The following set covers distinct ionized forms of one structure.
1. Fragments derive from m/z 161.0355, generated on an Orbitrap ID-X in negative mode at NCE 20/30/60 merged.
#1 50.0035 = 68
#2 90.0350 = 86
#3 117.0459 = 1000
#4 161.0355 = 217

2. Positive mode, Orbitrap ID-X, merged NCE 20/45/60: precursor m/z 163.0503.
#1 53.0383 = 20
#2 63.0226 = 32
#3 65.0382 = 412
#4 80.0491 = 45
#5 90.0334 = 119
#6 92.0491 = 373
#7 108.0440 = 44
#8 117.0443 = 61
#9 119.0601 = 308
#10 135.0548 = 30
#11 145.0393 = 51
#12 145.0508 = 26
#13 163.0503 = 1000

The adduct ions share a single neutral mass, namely 162.0428 from 161.0355 as [M-H]-, 162.0430 from 163.0503 as [M+H]+.
Neutral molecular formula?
C8H6N2O2
Formula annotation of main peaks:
from the [M+H]+ precursor, 145.0393 C8H5N2O+; 119.0601 C7H7N2+; 117.0443 C7H5N2+
Exam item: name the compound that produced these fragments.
1H-Indazole-6-carboxylic acid
Assigned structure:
O=C(O)c1ccc2cn[nH]c2c1
